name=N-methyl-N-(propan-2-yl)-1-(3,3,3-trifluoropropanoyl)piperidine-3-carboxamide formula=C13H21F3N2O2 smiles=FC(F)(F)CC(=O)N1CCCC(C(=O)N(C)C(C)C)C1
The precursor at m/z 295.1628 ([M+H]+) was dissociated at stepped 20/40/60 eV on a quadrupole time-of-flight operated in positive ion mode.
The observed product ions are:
- 295.1635,100% C13H22F3N2O2+
- 253.1165,16% C10H16F3N2O2+
- 235.1059,3% C10H14F3N2O+
- 222.0746,51% C9H11F3NO2+
- 194.0796,16% C8H11F3NO+
- 112.0767,52% C6H10NO+
- 111.0064,4% C3H2F3O+
- 84.0821,26% C5H10N+
- 74.0978,7% C4H12N+
CCS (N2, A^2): 161.2
